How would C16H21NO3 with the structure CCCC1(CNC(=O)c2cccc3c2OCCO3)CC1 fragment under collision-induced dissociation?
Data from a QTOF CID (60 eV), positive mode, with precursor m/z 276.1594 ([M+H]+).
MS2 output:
<masses>77.0391 79.0182 79.0547 91.0182 93.0339 107.0137 107.0500 109.0296 121.0289 135.0448 137.0240 163.0403</masses>
<heights>21.0 6.0 9.1 5.4 3.9 100.0 13.8 2.9 2.9 5.2 11.5 32.6</heights>
<ann>"C6H5+" "C5H3O+" "C6H7+" "C6H3O+" "C6H5O+" "C6H3O2+" "C7H7O+" "C6H5O2+" "C7H5O2+" "C8H7O2+" "C7H5O3+" "C9H7O3+"</ann>
CCS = 165.7
